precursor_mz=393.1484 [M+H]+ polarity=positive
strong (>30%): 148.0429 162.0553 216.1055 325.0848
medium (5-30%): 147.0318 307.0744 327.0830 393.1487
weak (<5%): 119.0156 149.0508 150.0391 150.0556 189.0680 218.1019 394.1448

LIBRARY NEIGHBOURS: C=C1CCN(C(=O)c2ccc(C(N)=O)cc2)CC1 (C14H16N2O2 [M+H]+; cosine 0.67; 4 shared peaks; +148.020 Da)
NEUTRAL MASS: 392.1406
CANDIDATE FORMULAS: C15H20F4N6S (+1.3 ppm), C19H24N2O5S (+1.4 ppm), C16H28N2O5S2 (-7.2 ppm), C13H22FN6O5P (+9.7 ppm); 144 CHNOPSFCl formulas within 10 ppm
FORMULA: C19H24N2O5S
SMILES: COc1cc(C#N)ccc1OCC(=O)N(C1CCCC1)C1CCS(=O)(=O)C1
INSTRUMENT: Bruker timsTOF Pro 2
COLLISION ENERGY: 20 eV
CCS: 197.7
